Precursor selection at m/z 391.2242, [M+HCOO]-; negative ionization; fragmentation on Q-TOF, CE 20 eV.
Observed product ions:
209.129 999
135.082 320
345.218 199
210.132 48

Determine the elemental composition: C20H30N2O3
The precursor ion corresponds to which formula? C21H31N2O5-
Main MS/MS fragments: 345.218 C20H29N2O3-; 209.129 C11H17N2O2-; 135.082 C9H11O-
Annotated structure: CCNC(=O)C1(NC(=O)CCOc2ccc(C(C)C)cc2)CCCC1
